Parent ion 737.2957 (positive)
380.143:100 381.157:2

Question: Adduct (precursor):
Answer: [2M+Na]+
Question: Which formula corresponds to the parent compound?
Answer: C14H18F3N7O
Question: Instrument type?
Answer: Bruker timsTOF Pro 2
Question: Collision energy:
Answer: 20 eV
Question: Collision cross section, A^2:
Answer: 259.3
